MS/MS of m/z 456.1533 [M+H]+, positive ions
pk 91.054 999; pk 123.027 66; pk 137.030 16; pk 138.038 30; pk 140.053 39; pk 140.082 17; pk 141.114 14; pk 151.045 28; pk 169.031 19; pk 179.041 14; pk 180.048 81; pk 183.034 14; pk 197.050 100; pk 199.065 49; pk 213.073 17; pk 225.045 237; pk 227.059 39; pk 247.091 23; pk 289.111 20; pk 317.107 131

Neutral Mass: 455.1450
Formula: C22H25N5O2S2
Fragments: 317.107 C15H17N4O2S+; 197.050 C7H9N4OS+; 180.048 C9H10NOS+; 123.027 C7H7S+; 91.054 C7H7+
Smiles: O=C(CSc1nnc(N2CCOCC2)n1Cc1ccccc1)N1CCc2sccc2C1
Instrument: Bruker timsTOF Pro 2
Collision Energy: 40 eV
Ccs: 211.2
